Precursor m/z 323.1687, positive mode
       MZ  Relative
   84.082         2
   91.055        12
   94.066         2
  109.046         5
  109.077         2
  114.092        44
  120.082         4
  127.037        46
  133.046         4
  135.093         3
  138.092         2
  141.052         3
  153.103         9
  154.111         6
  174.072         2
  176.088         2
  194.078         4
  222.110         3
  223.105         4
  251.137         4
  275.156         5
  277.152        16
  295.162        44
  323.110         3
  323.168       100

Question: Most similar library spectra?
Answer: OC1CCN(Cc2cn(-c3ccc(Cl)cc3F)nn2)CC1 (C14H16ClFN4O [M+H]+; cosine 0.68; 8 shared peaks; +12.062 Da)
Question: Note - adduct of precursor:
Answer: [M+H]+
Question: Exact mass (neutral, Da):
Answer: 322.1605
Question: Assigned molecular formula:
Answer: C16H20F2N4O
Question: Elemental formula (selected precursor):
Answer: C16H21F2N4O+
Question: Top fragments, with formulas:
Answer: 127.037 C7H5F2+, 114.092 C6H12NO+
Question: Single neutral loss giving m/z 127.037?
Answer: C9H16N4O
Question: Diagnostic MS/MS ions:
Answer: 84.082 = tetrahydropyridinium (piperidine type)
Question: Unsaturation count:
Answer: 8
Question: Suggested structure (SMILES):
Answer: OC1CCN(Cc2cn(CC(F)(F)c3ccccc3)nn2)CC1
Question: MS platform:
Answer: Bruker timsTOF Pro 2
Question: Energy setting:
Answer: stepped 20/40/60 eV
Question: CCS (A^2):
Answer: 179.0
